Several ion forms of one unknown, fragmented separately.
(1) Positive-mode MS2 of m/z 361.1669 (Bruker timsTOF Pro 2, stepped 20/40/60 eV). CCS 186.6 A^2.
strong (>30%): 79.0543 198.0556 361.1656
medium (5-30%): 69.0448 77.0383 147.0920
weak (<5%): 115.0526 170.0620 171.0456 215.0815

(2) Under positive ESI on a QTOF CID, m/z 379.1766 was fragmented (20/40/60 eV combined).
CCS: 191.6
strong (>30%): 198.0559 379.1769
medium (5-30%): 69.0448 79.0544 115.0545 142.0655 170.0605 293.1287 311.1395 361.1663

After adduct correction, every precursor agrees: 378.1702 from 361.1669 as [M+H-H2O]+, 378.1693 from 379.1766 as [M+H]+.
FORMULA: C21H22N4O3
FRAGMENTS: from the [M+H]+ precursor, 361.1663 C21H21N4O2+, 311.1395 C18H19N2O3+, 198.0559 C12H8NO2+, 170.0605 C11H8NO+, 79.0544 C6H7+
SMILES: O=C(NC1CC(Cn2cccn2)CC1O)c1ccncc1Oc1ccccc1
